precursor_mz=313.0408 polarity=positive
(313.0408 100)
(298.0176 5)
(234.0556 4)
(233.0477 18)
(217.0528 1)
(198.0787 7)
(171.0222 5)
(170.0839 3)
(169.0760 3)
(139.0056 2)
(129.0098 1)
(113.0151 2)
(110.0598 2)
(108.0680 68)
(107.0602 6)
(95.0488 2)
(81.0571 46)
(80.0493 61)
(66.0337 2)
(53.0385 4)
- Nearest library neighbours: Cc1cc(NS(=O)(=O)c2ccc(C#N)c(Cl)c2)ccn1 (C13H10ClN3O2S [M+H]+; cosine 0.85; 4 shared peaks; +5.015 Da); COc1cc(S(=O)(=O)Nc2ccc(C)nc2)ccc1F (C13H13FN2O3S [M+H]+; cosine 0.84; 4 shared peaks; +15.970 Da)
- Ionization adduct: [M+H]+
- What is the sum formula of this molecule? C13H13ClN2O3S
- How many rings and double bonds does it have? 8
- Substructures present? methoxy; sulfonamide; benzene ring; pyridine; aryl chloride
- Assigned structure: COc1ccc(Cl)cc1S(=O)(=O)Nc1ccnc(C)c1
- Instrument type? Orbitrap ID-X, MSn scans merged into one pseudo-MS2
- Energy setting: merged NCE 20/40/45/60
